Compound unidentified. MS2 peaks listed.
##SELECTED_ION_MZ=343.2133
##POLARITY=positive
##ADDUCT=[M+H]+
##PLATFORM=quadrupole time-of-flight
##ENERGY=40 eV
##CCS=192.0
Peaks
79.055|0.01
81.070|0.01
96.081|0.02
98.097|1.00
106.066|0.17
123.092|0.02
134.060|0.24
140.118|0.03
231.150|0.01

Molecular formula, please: C19H26N4O2. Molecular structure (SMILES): C1CCCC(c2noc(C(C)C)n2)N(C(=O)Cc2ccc(C)nc2)C1.
